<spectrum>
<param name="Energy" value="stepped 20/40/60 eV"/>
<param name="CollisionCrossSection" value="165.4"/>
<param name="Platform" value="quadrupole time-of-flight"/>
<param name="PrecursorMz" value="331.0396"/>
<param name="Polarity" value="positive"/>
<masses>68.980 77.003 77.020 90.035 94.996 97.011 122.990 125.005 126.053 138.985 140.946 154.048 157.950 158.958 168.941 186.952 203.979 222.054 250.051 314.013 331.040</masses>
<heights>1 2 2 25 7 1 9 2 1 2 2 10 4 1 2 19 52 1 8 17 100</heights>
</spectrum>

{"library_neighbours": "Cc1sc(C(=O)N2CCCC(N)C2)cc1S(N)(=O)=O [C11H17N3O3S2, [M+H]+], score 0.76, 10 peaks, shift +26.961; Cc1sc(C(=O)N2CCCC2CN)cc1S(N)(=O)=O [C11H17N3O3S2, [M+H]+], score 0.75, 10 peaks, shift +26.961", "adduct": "[M+H]+", "formula": "C10H13F3N2O3S2", "fragments": "314.013 C10H11F3NO3S2+, 250.051 C10H11F3NOS+, 203.979 C6H6NO3S2+, 186.952 C6H3O3S2+, 157.950 C5H2O2S2+, 154.048 C5H7F3NO+, 122.990 C6H3OS+", "rdbe": "4", "smiles": "Cc1cc(S(N)(=O)=O)sc1C(=O)N(C)CCC(F)(F)F"}
